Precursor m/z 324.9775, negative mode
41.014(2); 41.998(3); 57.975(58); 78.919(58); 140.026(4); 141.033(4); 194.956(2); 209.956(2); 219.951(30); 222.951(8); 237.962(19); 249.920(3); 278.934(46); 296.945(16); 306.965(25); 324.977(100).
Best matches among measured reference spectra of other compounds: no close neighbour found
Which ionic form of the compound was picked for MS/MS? [M-H]-
What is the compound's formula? C11H11BrN4OS
Structural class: Thioethers / Aryl thioethers
Annotated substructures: aniline nitrogen, thioether, benzene ring, aryl bromide
Give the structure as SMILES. C(C)Sc1nc(=O)c(-c2cc(Br)ccc2N)n[nH]1
Instrument: Orbitrap ID-X, MSn scans merged into one pseudo-MS2
CE: merged NCE 20/40/45/60
